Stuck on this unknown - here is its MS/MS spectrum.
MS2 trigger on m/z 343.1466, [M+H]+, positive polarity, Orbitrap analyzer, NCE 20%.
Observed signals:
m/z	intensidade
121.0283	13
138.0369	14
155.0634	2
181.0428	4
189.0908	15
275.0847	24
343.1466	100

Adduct [M+H]+ -> M = 343.1466 - 1.0073 = 342.1393 Da
Q: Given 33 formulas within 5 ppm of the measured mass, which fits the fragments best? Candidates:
C9H20F2N8O2S -1.4 ppm, 77%
C18H24ClFO3 -1.4 ppm, 80%
C19H22N2O2S -2.6 ppm, 100%
C10H24FN6O2PS -2.9 ppm, 77%
m/z 138.0369 fits C7H8NS+ from C19H22N2O2S but has no sub-formula in C18H24ClFO3.
Result: C19H22N2O2S explains the most MS/MS signal at -2.6 ppm, RDBE 10.
Taking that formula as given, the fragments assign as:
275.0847 C14H15N2O2S+, loss of C5H8
189.0908 C12H13O2+, loss of C7H10N2S
181.0428 C8H9N2OS+, loss of C11H14O
138.0369 C7H8NS+, loss of C12H15NO2
121.0283 C7H5O2+, loss of C12H18N2S
For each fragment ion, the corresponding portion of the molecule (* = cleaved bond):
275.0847 *Oc1ccc(C(=O)NN=Cc2ccc(CC)s2)cc1
189.0908 *C(=O)c1ccc(OC2CCCC2)cc1
181.0428 *C(=O)NN=Cc1ccc(CC)s1
138.0369 *N=Cc1ccc(CC)s1
The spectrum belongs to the C19H22N2O2S compound c1cc(C(=O)NN=Cc2ccc(CC)s2)ccc1OC1CCCC1.
